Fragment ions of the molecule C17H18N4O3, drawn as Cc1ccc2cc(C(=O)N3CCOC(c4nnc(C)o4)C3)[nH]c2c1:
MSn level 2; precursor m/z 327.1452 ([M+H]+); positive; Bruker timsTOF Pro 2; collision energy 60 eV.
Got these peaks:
S (30-100%): [158.0609 130.0657 103.0546]
M (5-30%): [77.0388]
Collision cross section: 177.6
